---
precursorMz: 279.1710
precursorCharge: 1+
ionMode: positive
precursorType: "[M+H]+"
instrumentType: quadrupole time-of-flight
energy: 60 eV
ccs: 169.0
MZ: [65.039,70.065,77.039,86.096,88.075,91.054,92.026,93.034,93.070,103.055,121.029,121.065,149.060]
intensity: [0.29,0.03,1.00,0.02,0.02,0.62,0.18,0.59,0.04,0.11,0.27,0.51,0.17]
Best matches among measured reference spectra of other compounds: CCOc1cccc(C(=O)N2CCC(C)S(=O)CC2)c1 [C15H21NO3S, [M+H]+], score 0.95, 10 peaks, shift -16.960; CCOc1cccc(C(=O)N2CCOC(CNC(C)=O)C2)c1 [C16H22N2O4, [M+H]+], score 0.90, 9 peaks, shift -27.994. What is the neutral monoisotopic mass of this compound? 278.1630. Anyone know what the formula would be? C15H22N2O3. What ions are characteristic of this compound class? 77.039 = phenyl. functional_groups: amide; tertiary amine; benzene ring; morpholine. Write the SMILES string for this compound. CCOc1cccc(C(=O)NCC2CN(C)CCO2)c1.
